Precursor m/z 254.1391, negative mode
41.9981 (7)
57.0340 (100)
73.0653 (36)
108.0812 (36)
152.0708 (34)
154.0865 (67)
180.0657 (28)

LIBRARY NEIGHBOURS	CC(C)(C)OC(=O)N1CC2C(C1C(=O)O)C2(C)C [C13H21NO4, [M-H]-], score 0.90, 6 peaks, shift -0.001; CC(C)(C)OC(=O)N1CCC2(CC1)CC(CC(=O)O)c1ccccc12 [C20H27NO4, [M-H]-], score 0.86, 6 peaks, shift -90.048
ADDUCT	[M-H]-
FORMULA	C13H21NO4
NEUTRAL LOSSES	C5H8O2 (a Boc group, as isobutene + CO2) to 154.0865
DIAGNOSTIC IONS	41.9981 = cyanate
GROUPS	carboxylic acid, carbamate, piperidine
SMILES	CC(C)(C)OC(=O)N1CCC2(CC2)CC1C(=O)O
INSTRUMENT	Orbitrap ID-X
COLLISION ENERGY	60% (normalized)
